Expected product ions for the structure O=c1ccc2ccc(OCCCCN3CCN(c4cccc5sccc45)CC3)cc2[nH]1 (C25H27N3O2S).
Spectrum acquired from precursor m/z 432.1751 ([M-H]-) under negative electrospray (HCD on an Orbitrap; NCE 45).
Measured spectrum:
131.0373 7 C8H5NO-
159.0321 100 C9H5NO2-
160.0400 22 C9H6NO2-
432.1770 6
